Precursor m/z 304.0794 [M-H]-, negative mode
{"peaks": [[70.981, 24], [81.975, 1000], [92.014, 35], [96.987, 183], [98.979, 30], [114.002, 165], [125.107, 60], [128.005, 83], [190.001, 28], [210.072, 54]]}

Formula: C11H19N3O3S2
Smiles: COc1cc(S(=O)(=O)NC2CCCC2N(C)C)sn1
Instrument: Bruker timsTOF Pro 2
Collision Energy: 40 eV
Ccs: 177.6
